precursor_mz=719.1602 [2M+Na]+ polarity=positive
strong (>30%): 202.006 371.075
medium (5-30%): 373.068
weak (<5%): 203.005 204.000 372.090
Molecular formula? C16H14F2N4OS. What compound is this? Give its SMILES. O=C(NCc1cn2ccsc2n1)N1CCc2c(F)ccc(F)c2C1. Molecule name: 5,8-difluoro-N-({imidazo[2,1-b][1,3]thiazol-6-yl}methyl)-1,2,3,4-tetrahydroisoquinoline-2-carboxamide. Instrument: Bruker timsTOF Pro 2. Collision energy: 60 eV. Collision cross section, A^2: 241.7.
